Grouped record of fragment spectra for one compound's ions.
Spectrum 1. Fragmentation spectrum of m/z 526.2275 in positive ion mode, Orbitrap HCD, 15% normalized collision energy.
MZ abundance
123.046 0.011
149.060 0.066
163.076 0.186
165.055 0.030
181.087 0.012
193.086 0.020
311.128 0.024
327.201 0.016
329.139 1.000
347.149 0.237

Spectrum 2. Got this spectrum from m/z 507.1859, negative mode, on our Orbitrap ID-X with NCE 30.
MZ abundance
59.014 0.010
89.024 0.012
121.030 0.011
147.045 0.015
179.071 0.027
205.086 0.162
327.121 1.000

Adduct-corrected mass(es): 508.1937 from 526.2275 as [M+NH4]+, 508.1932 from 507.1859 as [M-H]-.
Empirical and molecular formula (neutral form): C25H32O11. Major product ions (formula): from the [M-H]- precursor, 327.121 C19H19O5-, 205.086 C12H13O3-. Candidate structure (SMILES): O=C(CCc1ccc(O)c(O)c1)CC(CCc1ccc(O)c(O)c1)OC1OC(CO)C(O)C(O)C1O. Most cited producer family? Betulaceae.
